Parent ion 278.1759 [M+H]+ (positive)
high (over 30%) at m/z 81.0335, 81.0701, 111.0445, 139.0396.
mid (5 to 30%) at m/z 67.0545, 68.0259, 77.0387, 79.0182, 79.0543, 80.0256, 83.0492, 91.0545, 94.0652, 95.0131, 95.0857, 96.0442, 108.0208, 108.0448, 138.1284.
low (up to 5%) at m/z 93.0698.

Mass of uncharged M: 277.1678. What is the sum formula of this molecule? C16H23NO3. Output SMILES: COCc1ccc(C(=O)N2CCC3(CCCCC3)C2)o1. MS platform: Bruker timsTOF Pro 2. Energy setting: 60 eV. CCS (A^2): 168.5.
